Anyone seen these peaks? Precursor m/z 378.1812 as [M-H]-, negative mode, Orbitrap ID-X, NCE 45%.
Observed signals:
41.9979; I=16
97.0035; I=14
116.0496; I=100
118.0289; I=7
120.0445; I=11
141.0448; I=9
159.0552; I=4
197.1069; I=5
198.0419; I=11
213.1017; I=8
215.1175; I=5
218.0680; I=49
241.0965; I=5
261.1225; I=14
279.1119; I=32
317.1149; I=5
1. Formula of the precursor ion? C22H24N3O3-
2. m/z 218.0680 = C11H10N2O3-
3. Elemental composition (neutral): C22H25N3O3
4. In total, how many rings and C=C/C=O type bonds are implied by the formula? 12
5. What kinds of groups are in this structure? amide; methoxy; benzene ring; indole
6. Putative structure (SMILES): COc1ccc(CNC(=O)C(NC(=O)c2cc3ccccc3[nH]2)C(C)C)cc1
7. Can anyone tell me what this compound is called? EiM08-08769
